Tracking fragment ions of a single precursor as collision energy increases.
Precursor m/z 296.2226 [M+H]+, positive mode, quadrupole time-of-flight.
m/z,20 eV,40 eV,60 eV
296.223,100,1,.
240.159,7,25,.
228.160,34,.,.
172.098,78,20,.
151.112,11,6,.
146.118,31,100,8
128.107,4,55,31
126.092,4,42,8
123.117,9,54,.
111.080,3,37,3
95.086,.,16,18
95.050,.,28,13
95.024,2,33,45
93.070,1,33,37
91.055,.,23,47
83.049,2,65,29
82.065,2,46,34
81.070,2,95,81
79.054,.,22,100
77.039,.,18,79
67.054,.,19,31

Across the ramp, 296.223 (C17H30NO3+) is the base peak at the low end and 79.054 (C6H7+) at the high end.
- Deduce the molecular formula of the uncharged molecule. C17H29NO3
- Inferred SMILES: CC(C)=CC1C(C(=O)N2CCC(CO)(CO)CC2)C1(C)C
